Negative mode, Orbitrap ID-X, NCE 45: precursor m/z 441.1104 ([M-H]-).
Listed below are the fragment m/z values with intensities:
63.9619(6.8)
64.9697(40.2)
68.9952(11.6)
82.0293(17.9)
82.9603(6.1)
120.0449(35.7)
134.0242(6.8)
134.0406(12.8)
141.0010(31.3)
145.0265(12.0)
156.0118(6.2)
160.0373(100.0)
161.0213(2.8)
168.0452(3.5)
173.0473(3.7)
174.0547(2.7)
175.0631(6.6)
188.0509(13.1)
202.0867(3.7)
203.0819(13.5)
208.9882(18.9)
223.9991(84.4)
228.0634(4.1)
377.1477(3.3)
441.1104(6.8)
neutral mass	442.1174
precursor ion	C20H20F3N2O4S-
fragments	120.0449 C7H6NO-, 82.0293 C4H4NO-, 64.9697 HO2S-
formula	C20H21F3N2O4S
rdbe	10
groups	lactam; sulfonamide; benzene ring; trifluoromethyl
smiles	CCOc1ccc(N2CC(CNS(=O)(=O)c3ccccc3C(F)(F)F)CC2=O)cc1
